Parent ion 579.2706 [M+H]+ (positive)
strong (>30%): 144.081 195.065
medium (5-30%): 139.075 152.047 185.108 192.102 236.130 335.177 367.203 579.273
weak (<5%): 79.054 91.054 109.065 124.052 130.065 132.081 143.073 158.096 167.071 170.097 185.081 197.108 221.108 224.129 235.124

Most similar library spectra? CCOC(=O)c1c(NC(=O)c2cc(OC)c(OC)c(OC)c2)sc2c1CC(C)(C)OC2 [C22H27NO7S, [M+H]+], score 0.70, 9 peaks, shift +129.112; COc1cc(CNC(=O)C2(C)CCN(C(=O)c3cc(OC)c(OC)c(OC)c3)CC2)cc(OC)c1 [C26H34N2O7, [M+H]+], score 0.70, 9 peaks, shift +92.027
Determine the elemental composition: C32H38N2O8
Give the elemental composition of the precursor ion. C32H39N2O8+
Major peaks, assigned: 335.177 C21H23N2O2+; 195.065 C10H11O4+; 192.102 C11H14NO2+; 152.047 C8H8O3+; 144.081 C10H10N+
So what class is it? Alkaloids and derivatives / Yohimbine alkaloids
What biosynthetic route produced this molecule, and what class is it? Alkaloids / Tryptophan alkaloids / Yohimbine-like alkaloids
Molecule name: Deserpidine
Connectivity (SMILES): COC(=O)C1C2CC3c4[nH]c5ccccc5c4CCN3CC2CC(OC(=O)c2cc(OC)c(OC)c(OC)c2)C1OC
MS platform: Orbitrap ID-X
Energy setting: NCE 20/45/60 merged
